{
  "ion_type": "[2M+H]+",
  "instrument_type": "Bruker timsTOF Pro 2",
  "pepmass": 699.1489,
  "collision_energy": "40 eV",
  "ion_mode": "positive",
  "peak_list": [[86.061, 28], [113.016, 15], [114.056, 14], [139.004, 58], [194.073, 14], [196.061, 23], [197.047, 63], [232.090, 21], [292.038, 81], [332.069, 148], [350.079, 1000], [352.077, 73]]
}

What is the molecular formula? C17H16ClNO5. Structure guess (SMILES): CC1COC(c2cccc(Cl)c2)CN1C(=O)c1cc(C(=O)O)co1. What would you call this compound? 5-[2-(3-chlorophenyl)-5-methylmorpholine-4-carbonyl]furan-3-carboxylic acid.
